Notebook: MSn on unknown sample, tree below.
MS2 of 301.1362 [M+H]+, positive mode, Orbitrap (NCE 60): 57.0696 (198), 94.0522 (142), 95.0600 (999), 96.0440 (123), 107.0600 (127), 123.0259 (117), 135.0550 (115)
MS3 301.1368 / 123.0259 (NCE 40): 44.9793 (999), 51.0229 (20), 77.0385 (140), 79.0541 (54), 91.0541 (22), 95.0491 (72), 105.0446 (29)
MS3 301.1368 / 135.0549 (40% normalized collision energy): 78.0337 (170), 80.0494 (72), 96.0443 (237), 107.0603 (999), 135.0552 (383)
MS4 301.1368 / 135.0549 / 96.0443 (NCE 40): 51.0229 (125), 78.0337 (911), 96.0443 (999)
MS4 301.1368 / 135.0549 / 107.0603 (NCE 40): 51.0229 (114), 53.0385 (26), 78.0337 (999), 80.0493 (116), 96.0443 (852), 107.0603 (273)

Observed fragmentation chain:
C17H21N2OS+, minus C10H14N2O gives C7H7S+
C17H21N2OS+, minus C10H14S gives C7H7N2O+, minus C2HN gives C5H6NO+
C17H21N2OS+, minus C10H14S gives C7H7N2O+, minus CO gives C6H7N2+
Q: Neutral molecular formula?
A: C17H20N2OS
Q: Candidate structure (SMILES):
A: CC(C)(C)c1ccc(SCC(=O)Nc2ccccn2)cc1
Q: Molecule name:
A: 2-[(4-tert-butylphenyl)sulfanyl]-N-(pyridin-2-yl)acetamide
